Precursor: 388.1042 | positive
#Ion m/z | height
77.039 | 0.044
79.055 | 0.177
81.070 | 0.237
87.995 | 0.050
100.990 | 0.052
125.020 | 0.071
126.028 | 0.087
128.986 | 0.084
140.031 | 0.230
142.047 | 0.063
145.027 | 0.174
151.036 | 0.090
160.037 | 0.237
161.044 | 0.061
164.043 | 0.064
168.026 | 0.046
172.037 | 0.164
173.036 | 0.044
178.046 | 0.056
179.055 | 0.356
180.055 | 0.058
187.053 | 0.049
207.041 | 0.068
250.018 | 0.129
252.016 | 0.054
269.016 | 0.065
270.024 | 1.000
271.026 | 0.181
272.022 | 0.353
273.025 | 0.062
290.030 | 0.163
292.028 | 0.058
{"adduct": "[M+H]+", "neutral_mass": "387.0961", "formula": "C17H17ClF3N3O2", "precursor_ion": "C17H18ClF3N3O2+", "fragments": "290.030 C11H8ClF3N3O+, 270.024 C11H7ClF2N3O+, 250.018 C11H6ClFN3O+, 145.027 C7H4F3+, 125.020 C7H3F2+, 100.990 C3H2ClN2+, 81.070 C6H9+, 79.055 C6H7+", "smiles": "O=c1c(Cl)c(NC2CCC(O)CC2)cnn1-c1cccc(C(F)(F)F)c1", "instrument": "Bruker timsTOF Pro 2", "collision_energy": "60 eV", "ccs": "192.0"}
